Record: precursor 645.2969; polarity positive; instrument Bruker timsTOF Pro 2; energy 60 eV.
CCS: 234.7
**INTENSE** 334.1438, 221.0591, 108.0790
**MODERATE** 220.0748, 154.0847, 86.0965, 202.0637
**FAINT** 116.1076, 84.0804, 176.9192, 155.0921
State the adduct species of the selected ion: [2M+Na]+
What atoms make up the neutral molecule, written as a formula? C16H22FNO4
Inferred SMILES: COc1ccc(CCC(=O)NC(C)(C(=O)O)C(C)C)cc1F
